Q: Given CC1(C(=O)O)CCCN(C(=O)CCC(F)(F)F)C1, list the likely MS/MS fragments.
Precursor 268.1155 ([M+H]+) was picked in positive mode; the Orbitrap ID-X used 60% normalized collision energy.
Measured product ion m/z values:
69.0696 26 C5H9+
70.0648 147 C4H8N+
77.0194 110 C3H3F2+
98.0960 999 C6H12N+
125.0205 44 C4H4F3O+
